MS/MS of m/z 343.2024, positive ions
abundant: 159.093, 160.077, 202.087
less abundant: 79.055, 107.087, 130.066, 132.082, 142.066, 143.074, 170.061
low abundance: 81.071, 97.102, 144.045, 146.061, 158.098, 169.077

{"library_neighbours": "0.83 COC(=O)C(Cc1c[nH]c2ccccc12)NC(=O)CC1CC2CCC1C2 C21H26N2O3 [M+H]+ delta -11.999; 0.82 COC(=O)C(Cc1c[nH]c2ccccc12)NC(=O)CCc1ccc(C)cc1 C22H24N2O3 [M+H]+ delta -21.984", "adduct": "[M+H]+", "candidate_formulas": "C20H26N2O3 (+2.3 ppm), C13H23FN8O2 (+6.8 ppm), C13H31FN4OS2 (+8.2 ppm); 39 CHNOPSFCl formulas within 10 ppm", "formula": "C20H26N2O3", "fragments": "202.087 C12H12NO2+, 160.077 C10H10NO+, 159.093 C10H11N2+", "diagnostic_ions": "159.093 = tryptophan immonium, 130.066 = indolylmethyl (quinolinium)", "smiles": "COC(=O)C(Cc1c[nH]c2ccccc12)NC(=O)CCC1CCCC1", "instrument": "Bruker timsTOF Pro 2", "collision_energy": "40 eV", "ccs": "181.6"}
